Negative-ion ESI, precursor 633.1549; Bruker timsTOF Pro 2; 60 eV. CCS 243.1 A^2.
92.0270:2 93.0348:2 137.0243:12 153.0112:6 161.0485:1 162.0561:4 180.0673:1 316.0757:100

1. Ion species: [2M-H]-
2. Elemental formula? C17H16ClNO3
3. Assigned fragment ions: 316.0757 C17H15ClNO3-; 162.0561 C9H8NO2-; 153.0112 C8H6ClO-
4. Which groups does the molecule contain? amide; phenol; benzene ring; morpholine; aryl chloride
5. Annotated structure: O=C(c1cccc(O)c1)N1CCOC(c2ccc(Cl)cc2)C1
